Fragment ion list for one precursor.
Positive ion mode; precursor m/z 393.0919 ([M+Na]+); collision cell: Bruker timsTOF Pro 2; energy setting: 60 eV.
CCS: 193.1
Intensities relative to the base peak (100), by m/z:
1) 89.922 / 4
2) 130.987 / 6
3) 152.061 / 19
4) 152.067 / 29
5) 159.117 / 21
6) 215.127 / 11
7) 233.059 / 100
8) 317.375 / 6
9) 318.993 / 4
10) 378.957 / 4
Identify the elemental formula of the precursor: C16H22N2NaO4S2+. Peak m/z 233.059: C8H13N2O4S+. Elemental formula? C16H22N2O4S2. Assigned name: 4-(dimethylsulfamoyl)-N,5-dimethyl-N-[1-(thiophen-3-yl)propan-2-yl]furan-2-carboxamide. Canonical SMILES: Cc1oc(C(=O)N(C)C(C)Cc2ccsc2)cc1S(=O)(=O)N(C)C.
